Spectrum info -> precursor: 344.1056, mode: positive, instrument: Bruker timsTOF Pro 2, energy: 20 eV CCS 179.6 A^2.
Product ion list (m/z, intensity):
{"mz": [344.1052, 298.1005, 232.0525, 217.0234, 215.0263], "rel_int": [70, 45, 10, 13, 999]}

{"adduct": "[M+H]+", "candidate_formulas": "C19H18ClNO3 (+2.3 ppm), C14H19Cl2N5O (+4.8 ppm), C13H13N9OS (+5.7 ppm), C12H23ClNO6P (+9.2 ppm); 80 CHNOPSFCl formulas within 10 ppm", "formula": "C19H18ClNO3", "fragments": "298.1005 C18H17ClNO+; 215.0263 C13H8ClO+", "neutral_losses": "CH2O2 (formic acid (or H2O + CO)) to 298.1005", "smiles": "O=C(NC(CC1CC1)C(=O)O)c1cc(-c2ccccc2)ccc1Cl"}
